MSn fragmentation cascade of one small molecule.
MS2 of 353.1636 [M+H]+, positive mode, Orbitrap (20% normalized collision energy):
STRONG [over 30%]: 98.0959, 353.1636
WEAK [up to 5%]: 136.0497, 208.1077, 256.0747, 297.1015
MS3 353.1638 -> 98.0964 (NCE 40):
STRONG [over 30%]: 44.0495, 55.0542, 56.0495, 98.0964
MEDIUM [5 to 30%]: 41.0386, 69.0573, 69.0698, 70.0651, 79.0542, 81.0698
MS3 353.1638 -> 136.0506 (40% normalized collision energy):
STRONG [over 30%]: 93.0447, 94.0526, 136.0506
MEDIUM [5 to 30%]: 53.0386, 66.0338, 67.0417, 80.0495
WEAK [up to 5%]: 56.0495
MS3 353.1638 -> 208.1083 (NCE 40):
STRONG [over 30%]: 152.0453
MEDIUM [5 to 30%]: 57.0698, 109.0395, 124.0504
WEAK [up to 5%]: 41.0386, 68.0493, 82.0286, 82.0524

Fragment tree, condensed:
C16H25N4O3S+ -(C10H13N3O3S)-> C6H12N+
C16H25N4O3S+ -(C10H19NO2S)-> C6H6N3O+
Formula: C16H24N4O3S
Smiles: CCCCn1nc2ccc(S(=O)(=O)N3CCCCCC3)cn2c1=O
Name: 6-(AZEPANE-1-SULFONYL)-2-BUTYL-2H,3H-[1,2,4]TRIAZOLO[4,3-A]PYRIDIN-3-ONE
